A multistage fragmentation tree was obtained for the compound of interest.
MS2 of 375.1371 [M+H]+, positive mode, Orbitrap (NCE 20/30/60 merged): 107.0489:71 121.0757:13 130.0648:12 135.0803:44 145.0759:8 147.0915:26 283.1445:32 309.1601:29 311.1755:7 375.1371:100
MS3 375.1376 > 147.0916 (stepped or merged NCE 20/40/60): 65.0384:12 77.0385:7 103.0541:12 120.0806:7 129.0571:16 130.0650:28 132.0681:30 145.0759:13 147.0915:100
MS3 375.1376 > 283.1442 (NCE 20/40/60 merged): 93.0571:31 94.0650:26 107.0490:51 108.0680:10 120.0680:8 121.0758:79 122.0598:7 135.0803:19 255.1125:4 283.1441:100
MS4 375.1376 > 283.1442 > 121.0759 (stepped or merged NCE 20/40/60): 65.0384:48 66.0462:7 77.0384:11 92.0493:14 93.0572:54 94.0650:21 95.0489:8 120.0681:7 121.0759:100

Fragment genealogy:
C19H23N2O4S+ -(C10H12O4S)-> C9H11N2+
C19H23N2O4S+ -(C2H4O2S)-> C17H19N2O2+ -(C10H10O2)-> C7H9N2+
Composition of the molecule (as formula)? C19H22N2O4S
Propose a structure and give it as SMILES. CCOc1ccc(CC(=O)Nc2ccc(N3CCCS3(=O)=O)cc2)cc1
